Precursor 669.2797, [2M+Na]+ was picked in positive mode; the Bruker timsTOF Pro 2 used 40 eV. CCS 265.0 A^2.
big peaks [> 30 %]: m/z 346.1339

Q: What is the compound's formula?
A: C16H19F2N3O2
